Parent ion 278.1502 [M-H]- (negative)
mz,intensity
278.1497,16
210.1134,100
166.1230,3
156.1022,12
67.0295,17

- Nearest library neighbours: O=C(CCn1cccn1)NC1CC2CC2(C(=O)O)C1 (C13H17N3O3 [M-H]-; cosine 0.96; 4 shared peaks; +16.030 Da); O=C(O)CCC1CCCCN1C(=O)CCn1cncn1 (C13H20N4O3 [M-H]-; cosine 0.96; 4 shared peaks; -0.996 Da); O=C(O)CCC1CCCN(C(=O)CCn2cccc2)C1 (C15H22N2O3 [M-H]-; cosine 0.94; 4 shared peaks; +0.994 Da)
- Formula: C14H21N3O3
- Annotate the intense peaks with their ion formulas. 210.1134 C11H16NO3-; 156.1022 C8H14NO2-; 67.0295 C3H3N2-
- Key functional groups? carboxylic acid, amide, piperidine, imidazole
- Proposed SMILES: c1cncn1CCC(=O)N1CCCC(CCC(=O)O)C1
- Instrument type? Bruker timsTOF Pro 2
- Collision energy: stepped 20/40/60 eV
- CCS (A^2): 186.0
